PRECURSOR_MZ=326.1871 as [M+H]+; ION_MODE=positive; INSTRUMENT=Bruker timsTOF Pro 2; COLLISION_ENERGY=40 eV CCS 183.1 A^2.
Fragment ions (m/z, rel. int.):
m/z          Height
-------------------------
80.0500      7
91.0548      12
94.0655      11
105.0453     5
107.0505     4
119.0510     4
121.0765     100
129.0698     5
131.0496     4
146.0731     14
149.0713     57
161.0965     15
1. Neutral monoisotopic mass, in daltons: 325.1790
2. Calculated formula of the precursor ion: C19H24N3O2+
3. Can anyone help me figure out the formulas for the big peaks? 161.0965 C11H13O+; 149.0713 C8H9N2O+; 146.0731 C8H8N3+; 129.0698 C10H9+; 121.0765 C7H9N2+; 105.0453 C6H5N2+; 91.0548 C7H7+; 80.0500 C5H6N+
4. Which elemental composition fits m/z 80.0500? C5H6N+
5. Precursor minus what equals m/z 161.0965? C8H11N3O
6. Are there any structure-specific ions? 91.0548 = benzyl/tropylium
7. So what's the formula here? C19H23N3O2
8. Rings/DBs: 10
9. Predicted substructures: amide; methoxy; benzene ring; pyrazole
10. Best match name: rac-5-cyclopropyl-N-{[(1R,2R)-2-(3-methoxyphenyl)cyclopropyl]methyl}-1-methyl-1H-pyrazole-4-carboxamide
11. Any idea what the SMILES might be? c1(OC)cccc(C2CC2CNC(=O)c2cnn(C)c2C2CC2)c1
